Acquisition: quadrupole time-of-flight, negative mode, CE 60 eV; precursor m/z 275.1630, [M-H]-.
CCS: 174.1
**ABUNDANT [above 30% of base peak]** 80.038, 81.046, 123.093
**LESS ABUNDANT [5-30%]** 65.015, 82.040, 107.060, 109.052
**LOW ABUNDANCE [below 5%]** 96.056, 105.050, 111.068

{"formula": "C13H20N6O", "precursor_ion": "C13H19N6O-", "rdbe": "7", "smiles": "Cc1nnc(CNC(=O)c2cc(CC(C)C)n[nH]2)n1C", "name": "N-[(4,5-dimethyl-4H-1,2,4-triazol-3-yl)methyl]-3-(2-methylpropyl)-1H-pyrazole-5-carboxamide"}
